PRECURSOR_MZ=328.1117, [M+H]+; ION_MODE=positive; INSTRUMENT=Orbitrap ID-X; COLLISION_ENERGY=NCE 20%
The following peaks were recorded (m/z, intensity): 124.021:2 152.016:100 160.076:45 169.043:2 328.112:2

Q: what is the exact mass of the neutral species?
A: 327.1041
Q: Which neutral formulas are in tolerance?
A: C17H17N3O2S (+0.8 ppm), C12H20F3N3S2 (-2.0 ppm), C12H17F4N3OS (+4.8 ppm); 28 CHNOPSFCl formulas within 5 ppm
Q: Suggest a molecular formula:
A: C17H17N3O2S
Q: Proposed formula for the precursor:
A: C17H18N3O2S+
Q: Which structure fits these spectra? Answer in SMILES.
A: O=C(CSc1ccccn1)NCc1ccc2c(c1)CCC(=O)N2
